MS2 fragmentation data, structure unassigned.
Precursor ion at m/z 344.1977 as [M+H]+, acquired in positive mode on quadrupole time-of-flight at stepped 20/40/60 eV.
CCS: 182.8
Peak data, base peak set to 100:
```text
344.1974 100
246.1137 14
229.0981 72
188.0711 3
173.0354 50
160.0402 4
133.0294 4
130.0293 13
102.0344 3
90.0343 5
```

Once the [M+H]+ adduct is accounted for, M = 344.1977 - 1.0073 = 343.1904 Da.
The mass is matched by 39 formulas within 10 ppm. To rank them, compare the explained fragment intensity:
C19H25N3O3 +2.4 ppm, 100%
C14H26ClN7O +4.9 ppm, 91%
C12H25N9OS +0.4 ppm, 90%
C16H29ClF3NO +4.2 ppm, 75%
C12H30FN5OS2 +8.3 ppm, 73%
Taking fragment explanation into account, C19H25N3O3 ranks highest (+2.4 ppm; RDBE 9).
Taking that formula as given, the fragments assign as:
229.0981 C13H13N2O2+, loss of C6H13NO
188.0711 C11H10NO2+, loss of C8H16N2O
173.0354 C9H5N2O2+, loss of C10H21NO
130.0293 C8H4NO+, loss of C11H22N2O2
90.0343 C6H4N+, loss of C13H22N2O3
Annotation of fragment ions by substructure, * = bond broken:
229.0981 *C(=O)c1ccccc1-c1nc(C(C)(C)C)no1
173.0354 *C(=O)c1ccccc1-c1nc(*)no1
Result: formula C19H25N3O3, SMILES CC1CN(C(=O)c2ccccc2-c2nc(C(C)(C)C)no2)CC(C)O1
